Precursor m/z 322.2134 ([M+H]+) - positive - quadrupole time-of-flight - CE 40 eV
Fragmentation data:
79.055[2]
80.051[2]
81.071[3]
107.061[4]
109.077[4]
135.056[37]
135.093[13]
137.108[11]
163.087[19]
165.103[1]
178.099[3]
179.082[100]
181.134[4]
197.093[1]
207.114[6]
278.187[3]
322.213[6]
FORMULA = C17H27N3O3
SMILES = C1(O)CC(CCNC(=O)c2c3c(nn2CC)C(C)OC(C)C3)C1
